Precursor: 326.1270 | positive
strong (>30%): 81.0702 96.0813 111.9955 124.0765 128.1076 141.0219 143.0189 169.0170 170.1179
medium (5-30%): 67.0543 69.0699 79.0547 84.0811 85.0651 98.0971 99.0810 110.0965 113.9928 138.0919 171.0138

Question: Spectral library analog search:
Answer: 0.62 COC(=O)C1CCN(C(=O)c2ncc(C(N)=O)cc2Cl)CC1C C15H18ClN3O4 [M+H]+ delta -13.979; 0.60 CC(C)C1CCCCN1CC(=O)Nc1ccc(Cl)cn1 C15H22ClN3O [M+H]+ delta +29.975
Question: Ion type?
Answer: [M+H]+
Question: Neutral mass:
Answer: 325.1193
Question: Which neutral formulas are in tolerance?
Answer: C15H20ClN3O3 (+1.2 ppm), C13H19N5O3S (-3.5 ppm), C21H15N3O (-5.5 ppm), C11H24N3O4PS (-8.6 ppm); 45 CHNOPSFCl formulas within 10 ppm
Question: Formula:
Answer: C15H20ClN3O3
Question: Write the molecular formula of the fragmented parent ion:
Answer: C15H21ClN3O3+
Question: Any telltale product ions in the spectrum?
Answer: 84.0811 = tetrahydropyridinium (piperidine type)
Question: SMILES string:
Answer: COC(=O)CC1CCCCN1CC(=O)Nc1ccc(Cl)cn1
Question: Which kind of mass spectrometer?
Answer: Bruker timsTOF Pro 2
Question: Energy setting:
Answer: 60 eV
Question: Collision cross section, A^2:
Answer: 176.1
